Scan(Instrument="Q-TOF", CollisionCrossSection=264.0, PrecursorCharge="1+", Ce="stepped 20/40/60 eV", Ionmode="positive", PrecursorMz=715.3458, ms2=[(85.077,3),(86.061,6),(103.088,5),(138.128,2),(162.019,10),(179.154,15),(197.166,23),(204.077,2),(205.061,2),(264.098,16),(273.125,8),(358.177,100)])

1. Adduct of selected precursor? [2M+H]+
2. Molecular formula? C19H23N3O4
3. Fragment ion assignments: 358.177 C19H24N3O4+, 264.098 C12H14N3O4+, 197.166 C11H21N2O+, 179.154 C11H19N2+, 162.019 C8H4NO3+
4. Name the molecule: 5-{1-acetyl-1,4-diazaspiro[5.5]undecane-4-carbonyl}-2,3-dihydro-1,3-benzoxazol-2-one
5. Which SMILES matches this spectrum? C(C)(=O)N1CCN(C(=O)c2ccc3oc(=O)[nH]c3c2)CC12CCCCC2
